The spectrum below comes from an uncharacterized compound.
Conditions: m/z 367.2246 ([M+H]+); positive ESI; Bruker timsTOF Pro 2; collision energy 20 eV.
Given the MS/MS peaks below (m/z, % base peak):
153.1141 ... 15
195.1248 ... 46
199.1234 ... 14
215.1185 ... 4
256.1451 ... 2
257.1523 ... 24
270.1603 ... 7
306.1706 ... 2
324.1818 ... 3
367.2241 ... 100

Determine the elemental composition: C20H26N6O. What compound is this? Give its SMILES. CCc1nc(CN2CCOCC2c2c(C)nn(-c3ccccc3)c2C)n[nH]1.
